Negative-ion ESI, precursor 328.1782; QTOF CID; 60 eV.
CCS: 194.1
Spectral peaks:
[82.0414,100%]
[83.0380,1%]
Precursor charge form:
[M-H]-
Q: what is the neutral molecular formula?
C17H23N5O2
Elemental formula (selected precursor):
C17H22N5O2-
Name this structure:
2-(cyclohexyloxy)-N-[2-(3-methyl-4H-1,2,4-triazol-4-yl)ethyl]pyridine-4-carboxamide
Identify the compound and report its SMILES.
Cc1nncn1CCNC(=O)c1ccnc(OC2CCCCC2)c1
